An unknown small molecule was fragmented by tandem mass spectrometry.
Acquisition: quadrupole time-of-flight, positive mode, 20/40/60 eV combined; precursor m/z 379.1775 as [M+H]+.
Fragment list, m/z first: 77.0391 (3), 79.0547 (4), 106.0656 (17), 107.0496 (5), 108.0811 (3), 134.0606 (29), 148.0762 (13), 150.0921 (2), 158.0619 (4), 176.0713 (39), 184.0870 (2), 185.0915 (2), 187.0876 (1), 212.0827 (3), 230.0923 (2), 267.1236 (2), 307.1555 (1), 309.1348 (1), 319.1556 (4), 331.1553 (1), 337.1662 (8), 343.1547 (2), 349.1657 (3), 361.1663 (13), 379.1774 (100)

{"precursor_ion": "C21H23N4O3+", "fragments": "176.0713 C10H10NO2+, 134.0606 C8H8NO+, 106.0656 C7H8N+", "diagnostic_ions": "77.0391 = phenyl", "formula": "C21H22N4O3", "groups": "amide; benzene ring; imidazole", "smiles": "CC(=O)Nc1cccc(C(=O)Nc2ccc3[nH]c(C4CCCO4)nc3c2)c1C"}
